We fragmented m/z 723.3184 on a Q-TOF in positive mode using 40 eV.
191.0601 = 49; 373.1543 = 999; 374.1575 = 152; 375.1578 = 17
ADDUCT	[2M+Na]+
NEUTRAL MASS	350.1642
FORMULA	C18H23FN2O4
RDBE	8
